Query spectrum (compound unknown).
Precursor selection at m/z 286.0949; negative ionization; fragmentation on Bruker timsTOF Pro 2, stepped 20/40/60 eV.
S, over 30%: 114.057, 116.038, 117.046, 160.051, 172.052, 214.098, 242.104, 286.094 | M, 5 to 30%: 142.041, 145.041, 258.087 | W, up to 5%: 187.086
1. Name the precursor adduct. [M-H]-
2. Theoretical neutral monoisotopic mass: 287.1018
3. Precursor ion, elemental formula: C13H12N5O3-
4. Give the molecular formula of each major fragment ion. 242.104 C12H12N5O-; 114.057 C5H8NO2-
5. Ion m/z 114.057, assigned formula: C5H8NO2-
6. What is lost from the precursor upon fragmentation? CO2 (carbon dioxide) to 242.104
7. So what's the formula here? C13H13N5O3
8. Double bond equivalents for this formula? 10
9. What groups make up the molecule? carboxylic acid, amide, benzene ring, pyrrolidine
10. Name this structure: 1-[4-(1H-1,2,3,4-tetrazol-1-yl)benzoyl]pyrrolidine-3-carboxylic acid
11. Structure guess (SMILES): O=C(O)C1CCN(C(=O)c2ccc(-n3cnnn3)cc2)C1
